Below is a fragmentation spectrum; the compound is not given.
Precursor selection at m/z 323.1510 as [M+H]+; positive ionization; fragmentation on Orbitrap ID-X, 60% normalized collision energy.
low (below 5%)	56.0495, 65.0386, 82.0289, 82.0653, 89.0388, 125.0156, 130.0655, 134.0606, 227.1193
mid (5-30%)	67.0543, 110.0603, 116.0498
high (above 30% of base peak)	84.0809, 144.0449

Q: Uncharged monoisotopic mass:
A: 322.1430
Q: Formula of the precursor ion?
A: C18H19N4O2+
Q: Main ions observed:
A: 144.0449 C9H6NO+, 116.0498 C8H6N+, 110.0603 C6H8NO+, 84.0809 C5H10N+, 67.0543 C5H7+, 56.0495 C3H6N+
Q: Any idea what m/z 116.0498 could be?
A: C8H6N+
Q: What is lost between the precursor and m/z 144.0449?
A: C9H13N3O
Q: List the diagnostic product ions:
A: 84.0809 = tetrahydropyridinium (piperidine type)
Q: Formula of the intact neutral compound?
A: C18H18N4O2
Q: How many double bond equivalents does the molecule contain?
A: 12
Q: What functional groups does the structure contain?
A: amide; benzene ring; indole; piperidine
Q: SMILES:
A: O=C(c1cc2ccccc2[nH]1)N1CCCC(Oc2cnccn2)C1
